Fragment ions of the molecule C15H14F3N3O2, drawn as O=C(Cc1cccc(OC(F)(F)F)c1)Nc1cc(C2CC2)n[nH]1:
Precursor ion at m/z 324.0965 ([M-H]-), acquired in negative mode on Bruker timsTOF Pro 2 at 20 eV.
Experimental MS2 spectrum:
HIGH: 148.0514, 324.0952
MID: 175.0374, 201.0168
LOW: 84.9896
CCS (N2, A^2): 198.8
